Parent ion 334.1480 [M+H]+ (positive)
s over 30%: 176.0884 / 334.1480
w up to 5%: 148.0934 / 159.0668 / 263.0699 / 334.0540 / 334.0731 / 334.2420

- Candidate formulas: C11H23N7OS2 (+0.5 ppm), C15H24FNO4S (-0.9 ppm), C16H17F2N5O (+1.8 ppm), C9H25FN5O3PS (+2.2 ppm), C15H22ClF2N3O (-3.7 ppm); 21 CHNOPSFCl formulas within 5 ppm
- MolecularFormula: C16H17F2N5O
- Which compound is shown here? 1-(2,2-difluoroethyl)-4-(3-{imidazo[1,5-a]pyridin-7-yl}-1,2,4-oxadiazol-5-yl)piperidine
- 2D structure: FC(F)CN1CCC(c2nc(-c3ccn4cncc4c3)no2)CC1
- Instrument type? Orbitrap ID-X
- Which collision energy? 20% (normalized)
